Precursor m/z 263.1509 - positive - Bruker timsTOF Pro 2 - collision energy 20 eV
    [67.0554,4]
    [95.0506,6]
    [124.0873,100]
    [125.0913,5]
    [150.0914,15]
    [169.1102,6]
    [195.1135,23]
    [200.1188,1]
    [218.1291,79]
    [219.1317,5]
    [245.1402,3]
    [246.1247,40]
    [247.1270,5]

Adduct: [M+H]+
Formula: C13H18N4O2
Precursor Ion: C13H19N4O2+
Smiles: CC(Cn1cccn1)(NC(=O)C1CC=CC1)C(N)=O
